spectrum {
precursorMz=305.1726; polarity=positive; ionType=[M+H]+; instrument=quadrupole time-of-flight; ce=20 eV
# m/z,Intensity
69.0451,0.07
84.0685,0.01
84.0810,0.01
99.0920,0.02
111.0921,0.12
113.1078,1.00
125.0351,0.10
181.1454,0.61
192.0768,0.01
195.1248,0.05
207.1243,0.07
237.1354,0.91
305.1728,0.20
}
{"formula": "C14H20N6O2", "smiles": "N(C(=O)N1CCN(CC)C(c2ncc[nH]2)C1)c1cc(C)on1"}
